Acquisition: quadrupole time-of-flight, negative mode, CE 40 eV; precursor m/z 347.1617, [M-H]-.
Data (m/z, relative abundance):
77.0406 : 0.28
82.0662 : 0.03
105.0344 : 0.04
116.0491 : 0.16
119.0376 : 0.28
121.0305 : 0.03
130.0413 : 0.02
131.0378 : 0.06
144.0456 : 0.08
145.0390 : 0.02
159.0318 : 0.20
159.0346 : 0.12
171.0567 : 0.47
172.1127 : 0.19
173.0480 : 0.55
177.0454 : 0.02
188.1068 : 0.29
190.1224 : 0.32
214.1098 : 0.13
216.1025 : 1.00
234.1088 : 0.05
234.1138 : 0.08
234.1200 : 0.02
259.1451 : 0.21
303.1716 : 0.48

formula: C18H24N2O5
smiles: CC(C)CC(NC(=O)c1ccc(C(=O)O)cc1)C(=O)N1CCOCC1
